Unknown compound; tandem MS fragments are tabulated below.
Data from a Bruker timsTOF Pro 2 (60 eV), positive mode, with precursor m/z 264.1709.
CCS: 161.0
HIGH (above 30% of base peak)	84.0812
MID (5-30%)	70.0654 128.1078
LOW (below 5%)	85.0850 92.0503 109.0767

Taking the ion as [M+H]+, the neutral mass is 264.1709 - 1.0073 = 263.1636 Da.
For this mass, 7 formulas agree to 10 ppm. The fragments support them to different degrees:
C14H21N3O2 +0.9 ppm, 98%
C11H22FN3O3 -3.4 ppm, 98%
C12H26NO3P -5.3 ppm, 96%
C13H26ClNO2 -6.0 ppm, 93%
C7H18FN9O +6.8 ppm, 98%
Rather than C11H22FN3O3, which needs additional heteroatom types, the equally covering C14H21N3O2 is selected (+0.9 ppm, RDBE 6).
Main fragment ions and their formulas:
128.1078 C7H14NO+, loss of C7H8N2O
109.0767 C6H9N2+, loss of C8H13NO2
84.0812 C5H10N+, loss of C9H12N2O2
70.0654 C4H8N+, loss of C10H14N2O2; pyrrolinium (proline/pyrrolidine immonium)
Pretty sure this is Cc1cccc(NC(=O)C2CCCN2CCCO)n1 - formula checks out as C14H21N3O2.
